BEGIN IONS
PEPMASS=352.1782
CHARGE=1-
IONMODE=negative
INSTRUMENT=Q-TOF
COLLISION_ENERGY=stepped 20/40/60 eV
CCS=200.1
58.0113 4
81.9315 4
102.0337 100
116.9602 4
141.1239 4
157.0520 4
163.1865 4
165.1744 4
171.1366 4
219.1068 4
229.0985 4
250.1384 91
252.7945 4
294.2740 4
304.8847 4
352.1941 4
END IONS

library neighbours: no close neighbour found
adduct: [M-H]-
formula: C19H23N5O2
fragments: 102.0337 C7H4N-
name: 3-cyano-N-[(1R,2R)-2-[(1,4-dimethyl-5-oxo-4,5-dihydro-1H-1,2,4-triazol-3-yl)methyl]cyclohexyl]benzamide
smiles: Cn1nc(CC2CCCCC2NC(=O)c2cccc(C#N)c2)n(C)c1=O
